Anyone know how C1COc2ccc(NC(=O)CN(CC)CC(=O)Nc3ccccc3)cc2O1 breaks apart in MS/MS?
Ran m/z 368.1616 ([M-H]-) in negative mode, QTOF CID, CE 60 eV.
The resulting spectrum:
92.050|91% [C6H6N-], 94.030|34% [C5H4NO-], 95.013|4%, 121.017|4% [C6H3NO2-], 122.025|100% [C6H4NO2-], 132.046|3% [C8H6NO-], 149.011|9% [C7H3NO3-]
CCS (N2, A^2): 194.8
